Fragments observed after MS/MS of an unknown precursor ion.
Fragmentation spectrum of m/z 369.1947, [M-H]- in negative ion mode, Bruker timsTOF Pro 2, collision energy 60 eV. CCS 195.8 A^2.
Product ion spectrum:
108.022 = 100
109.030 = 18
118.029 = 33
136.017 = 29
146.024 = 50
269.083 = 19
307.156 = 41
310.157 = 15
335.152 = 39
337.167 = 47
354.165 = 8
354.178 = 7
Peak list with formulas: 337.167 C19H21N4O2-; 335.152 C19H19N4O2-; 307.156 C18H19N4O-; 146.024 C8H4NO2-; 118.029 C7H4NO-. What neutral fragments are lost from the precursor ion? CH4O (methanol) to 337.167. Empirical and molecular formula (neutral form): C20H26N4O3. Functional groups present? amide, phenol, methoxy, tertiary amine, aniline nitrogen, benzene ring, pyridine. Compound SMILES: CCN1CCN(c2cc(CNC(=O)c3cc(OC)ccc3O)ccn2)CC1.
